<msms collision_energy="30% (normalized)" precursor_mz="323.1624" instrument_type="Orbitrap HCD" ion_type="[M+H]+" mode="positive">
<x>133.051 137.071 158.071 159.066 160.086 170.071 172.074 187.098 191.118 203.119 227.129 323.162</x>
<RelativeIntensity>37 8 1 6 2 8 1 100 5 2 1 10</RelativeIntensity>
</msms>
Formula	C17H18N6O
Smiles	N#Cc1nccnc1N1CCC(COc2ccc(C3CC3)nn2)C1
